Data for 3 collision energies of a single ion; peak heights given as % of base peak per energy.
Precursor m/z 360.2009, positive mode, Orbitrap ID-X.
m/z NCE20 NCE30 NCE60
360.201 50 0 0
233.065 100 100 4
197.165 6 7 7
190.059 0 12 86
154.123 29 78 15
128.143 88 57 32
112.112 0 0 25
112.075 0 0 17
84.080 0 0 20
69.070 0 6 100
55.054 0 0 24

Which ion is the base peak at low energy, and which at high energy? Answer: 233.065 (C8H8F3N4O+) and 69.070 (C5H9+), respectively.
adduct	[M+H]+
fragments	233.065 C8H8F3N4O+; 190.059 C7H7F3N3+; 154.123 C9H16NO+; 128.143 C8H18N+; 112.112 C7H14N+; 112.075 C6H10NO+; 84.080 C5H10N+; 69.070 C5H9+
formula	C16H24F3N5O
smiles	N(CCNc1nccc(C(F)(F)F)n1)C(=O)N1CCCC(C)(C)CC1
